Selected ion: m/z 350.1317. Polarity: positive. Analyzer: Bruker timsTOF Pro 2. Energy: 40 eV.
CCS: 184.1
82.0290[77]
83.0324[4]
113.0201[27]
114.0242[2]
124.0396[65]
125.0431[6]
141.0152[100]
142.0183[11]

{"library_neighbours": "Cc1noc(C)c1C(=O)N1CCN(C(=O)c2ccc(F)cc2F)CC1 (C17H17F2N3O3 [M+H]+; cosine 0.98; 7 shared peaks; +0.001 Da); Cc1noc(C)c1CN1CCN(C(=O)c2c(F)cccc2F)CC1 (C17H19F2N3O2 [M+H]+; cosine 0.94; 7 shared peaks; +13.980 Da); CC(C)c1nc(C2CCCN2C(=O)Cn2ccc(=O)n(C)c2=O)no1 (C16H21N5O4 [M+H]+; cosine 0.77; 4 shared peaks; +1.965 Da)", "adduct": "[M+H]+", "candidate_formulas": "C17H17F2N3O3 (+1.8 ppm), C17H20FN3O2S (-4.6 ppm), C12H15F4N7O (-8.6 ppm), C16H25ClFNO2S (-9.8 ppm); 77 CHNOPSFCl formulas within 10 ppm", "formula": "C17H17F2N3O3", "smiles": "Cc1noc(C)c1C(=O)N1CCN(C(=O)c2ccc(F)c(F)c2)CC1"}
